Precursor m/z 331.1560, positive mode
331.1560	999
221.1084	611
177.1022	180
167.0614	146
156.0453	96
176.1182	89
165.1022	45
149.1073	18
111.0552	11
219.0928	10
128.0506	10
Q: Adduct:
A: [M+H]+
Q: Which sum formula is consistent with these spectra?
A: C17H19FN4O2
Q: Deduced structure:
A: Cc1ccc(OCC2CCN(C(=O)c3cc(C)c(F)cn3)C2)nn1
Q: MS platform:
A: Orbitrap ID-X
Q: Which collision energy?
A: NCE 20
